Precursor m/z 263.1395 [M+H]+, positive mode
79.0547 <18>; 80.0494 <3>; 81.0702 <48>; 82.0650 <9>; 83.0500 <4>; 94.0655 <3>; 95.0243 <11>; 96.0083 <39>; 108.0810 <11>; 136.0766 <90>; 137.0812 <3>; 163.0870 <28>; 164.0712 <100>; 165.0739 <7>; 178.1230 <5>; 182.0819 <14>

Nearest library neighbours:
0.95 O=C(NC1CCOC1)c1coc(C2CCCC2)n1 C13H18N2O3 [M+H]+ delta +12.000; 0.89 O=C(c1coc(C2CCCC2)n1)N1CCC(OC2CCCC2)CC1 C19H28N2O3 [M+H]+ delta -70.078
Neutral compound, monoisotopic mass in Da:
262.1317
Which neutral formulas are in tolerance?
C14H18N2O3 (+1.8 ppm), C12H20F2N2S (+2.7 ppm), C7H15FN8O2 (+7.7 ppm); 13 CHNOPSFCl formulas within 10 ppm
Give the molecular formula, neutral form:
C14H18N2O3
Exercise: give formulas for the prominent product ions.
164.0712 C9H10NO2+; 163.0870 C9H11N2O+; 136.0766 C8H10NO+; 108.0810 C7H10N+; 96.0083 C4H2NO2+
Unsaturation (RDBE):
7
Structure, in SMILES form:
O=C(c1coc(C2CCCC2)n1)N1C2COCC1C2
Which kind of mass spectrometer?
Bruker timsTOF Pro 2
CE:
40 eV
Collision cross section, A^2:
162.2
